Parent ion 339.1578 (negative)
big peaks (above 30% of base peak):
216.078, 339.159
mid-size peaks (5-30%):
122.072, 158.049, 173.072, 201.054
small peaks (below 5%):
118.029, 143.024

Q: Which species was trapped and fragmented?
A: [M-H]-
Q: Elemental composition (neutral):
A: C17H20N6O2
Q: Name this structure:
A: 3-(4-methoxyphenyl)-N-[1-(3-methyl-1H-1,2,4-triazol-5-yl)propyl]-1H-pyrazole-5-carboxamide
Q: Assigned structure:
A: CCC(NC(=O)c1cc(-c2ccc(OC)cc2)n[nH]1)c1nc(C)n[nH]1
Q: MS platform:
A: Bruker timsTOF Pro 2
Q: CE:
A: stepped 20/40/60 eV
Q: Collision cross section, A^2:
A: 192.9
